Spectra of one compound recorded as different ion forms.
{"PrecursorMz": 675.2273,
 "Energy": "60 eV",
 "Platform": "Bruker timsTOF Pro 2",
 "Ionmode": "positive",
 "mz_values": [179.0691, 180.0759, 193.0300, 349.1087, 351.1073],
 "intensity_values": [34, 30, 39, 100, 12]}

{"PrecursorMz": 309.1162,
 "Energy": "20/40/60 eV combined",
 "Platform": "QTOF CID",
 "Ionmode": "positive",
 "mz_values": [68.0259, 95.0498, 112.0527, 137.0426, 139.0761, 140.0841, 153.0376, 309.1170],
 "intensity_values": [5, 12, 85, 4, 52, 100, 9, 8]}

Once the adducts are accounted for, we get 326.1190 from 675.2273 as [2M+Na]+, 326.1195 from 309.1162 as [M+H-H2O]+.
1. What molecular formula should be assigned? C16H22O5S
2. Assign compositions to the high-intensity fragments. from the [2M+Na]+ precursor, 349.1087 C16H22NaO5S+; 193.0300 C8H10NaO2S+; 180.0759 C8H13NaO3+; 179.0691 C8H12NaO3+
3. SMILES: Cc1ccc(S(=O)(=O)C2(C(=O)OCCO)CCCC2)cc1C
